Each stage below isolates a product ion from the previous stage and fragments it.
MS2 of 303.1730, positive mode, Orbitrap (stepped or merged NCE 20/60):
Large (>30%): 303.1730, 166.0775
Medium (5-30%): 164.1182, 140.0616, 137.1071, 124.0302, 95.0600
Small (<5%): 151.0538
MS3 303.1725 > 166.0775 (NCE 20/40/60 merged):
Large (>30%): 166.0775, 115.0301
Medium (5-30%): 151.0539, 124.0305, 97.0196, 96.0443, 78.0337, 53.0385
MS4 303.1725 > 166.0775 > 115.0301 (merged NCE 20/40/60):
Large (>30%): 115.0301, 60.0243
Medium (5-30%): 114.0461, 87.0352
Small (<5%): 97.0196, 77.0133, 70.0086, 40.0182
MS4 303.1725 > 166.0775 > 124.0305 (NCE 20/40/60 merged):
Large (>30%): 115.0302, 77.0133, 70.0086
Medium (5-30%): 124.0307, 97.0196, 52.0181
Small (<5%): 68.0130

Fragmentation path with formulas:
C15H20FN6+ -(C7H11N3)-> C8H9FN3+ -(C3H6)-> C5H3FN3+
1. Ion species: [M+H]+
2. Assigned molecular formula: C15H19FN6
3. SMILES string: CC(C)c1nccc(N2CCN(c3ncc(F)cn3)CC2)n1
